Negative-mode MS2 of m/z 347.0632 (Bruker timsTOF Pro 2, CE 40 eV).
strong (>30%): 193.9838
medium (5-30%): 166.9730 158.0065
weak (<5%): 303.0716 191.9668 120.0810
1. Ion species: [M-H]-
2. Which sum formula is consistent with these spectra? C17H17ClN2O2S
3. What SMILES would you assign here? C1CC2CC(C(=O)O)C1N2Cc1nc(-c2cccc(Cl)c2)cs1
4. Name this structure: 7-{[4-(3-chlorophenyl)-1,3-thiazol-2-yl]methyl}-7-azabicyclo[2.2.1]heptane-2-carboxylic acid
